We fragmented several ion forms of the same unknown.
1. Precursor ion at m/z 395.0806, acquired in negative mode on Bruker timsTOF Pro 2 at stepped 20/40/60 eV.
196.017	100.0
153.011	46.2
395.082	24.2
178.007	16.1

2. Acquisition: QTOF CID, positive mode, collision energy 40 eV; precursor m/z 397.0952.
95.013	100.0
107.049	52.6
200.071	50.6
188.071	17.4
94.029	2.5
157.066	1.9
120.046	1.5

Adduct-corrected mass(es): 396.0879 from 395.0806 as [M-H]-, 396.0879 from 397.0952 as [M+H]+.
{"formula": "C21H17ClN2O4", "fragments": "from the [M-H]- precursor, 196.017 C9H7ClNO2-, 178.007 C9H5ClNO-, 153.011 C8H6ClO-", "name": "5-chloro-N-{[4-(furan-2-amido)phenyl]methyl}-2,3-dihydro-1-benzofuran-2-carboxamide", "smiles": "O=C(Nc1ccc(CNC(=O)C2Cc3cc(Cl)ccc3O2)cc1)c1ccco1"}
